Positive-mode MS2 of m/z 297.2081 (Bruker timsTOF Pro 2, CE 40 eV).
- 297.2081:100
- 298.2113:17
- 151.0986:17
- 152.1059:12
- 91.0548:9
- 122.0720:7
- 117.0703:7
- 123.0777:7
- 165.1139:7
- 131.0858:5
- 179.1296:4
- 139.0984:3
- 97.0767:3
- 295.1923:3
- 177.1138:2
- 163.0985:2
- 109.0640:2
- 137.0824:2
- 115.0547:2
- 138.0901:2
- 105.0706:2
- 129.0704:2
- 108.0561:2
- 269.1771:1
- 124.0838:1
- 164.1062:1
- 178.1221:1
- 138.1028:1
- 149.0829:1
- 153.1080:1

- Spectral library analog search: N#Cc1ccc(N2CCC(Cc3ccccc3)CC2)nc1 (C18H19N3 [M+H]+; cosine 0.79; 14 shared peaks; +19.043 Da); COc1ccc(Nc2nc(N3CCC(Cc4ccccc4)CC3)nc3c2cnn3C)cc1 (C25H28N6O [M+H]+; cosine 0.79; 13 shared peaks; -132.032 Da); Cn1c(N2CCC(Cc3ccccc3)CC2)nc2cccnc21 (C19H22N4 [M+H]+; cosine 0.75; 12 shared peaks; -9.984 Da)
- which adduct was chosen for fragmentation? [M+H]+
- Formulas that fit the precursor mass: C18H24N4 (+2.5 ppm), C13H30FN2O2P (-7.0 ppm), C14H30ClFN2O (-7.6 ppm); 13 CHNOPSFCl formulas within 10 ppm
- Predicted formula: C18H24N4
- Notes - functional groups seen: benzene ring, pyrimidine
- Structure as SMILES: c1(C2CCCN(c3ccnc(N(C)C)n3)CC2)ccccc1
